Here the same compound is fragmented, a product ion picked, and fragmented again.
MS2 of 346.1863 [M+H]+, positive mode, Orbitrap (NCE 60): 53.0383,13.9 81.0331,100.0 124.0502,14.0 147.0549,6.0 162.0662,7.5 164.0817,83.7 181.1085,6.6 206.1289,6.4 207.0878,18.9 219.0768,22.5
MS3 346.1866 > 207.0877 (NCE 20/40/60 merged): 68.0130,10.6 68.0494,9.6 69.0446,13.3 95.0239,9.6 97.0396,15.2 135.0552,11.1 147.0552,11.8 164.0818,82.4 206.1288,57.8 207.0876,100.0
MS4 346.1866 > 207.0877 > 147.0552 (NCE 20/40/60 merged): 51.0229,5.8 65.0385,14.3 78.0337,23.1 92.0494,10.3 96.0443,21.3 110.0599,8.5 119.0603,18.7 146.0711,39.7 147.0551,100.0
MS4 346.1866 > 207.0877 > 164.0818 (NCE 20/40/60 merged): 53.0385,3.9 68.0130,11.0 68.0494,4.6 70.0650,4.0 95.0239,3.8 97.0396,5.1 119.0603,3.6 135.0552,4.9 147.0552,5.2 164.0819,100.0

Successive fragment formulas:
C17H24N5O3+ -(C8H13NO)-> C9H11N4O2+ -(CH4N2O)-> C8H7N2O+
C17H24N5O3+ -(C8H13NO)-> C9H11N4O2+ -(CHNO)-> C8H10N3O+
Formula	C17H23N5O3
Smiles	CCCOc1nccnc1N1CCC(NC(=O)NCc2ccco2)C1
Name	1-[(FURAN-2-YL)METHYL]-3-[1-(3-PROPOXYPYRAZIN-2-YL)PYRROLIDIN-3-YL]UREA
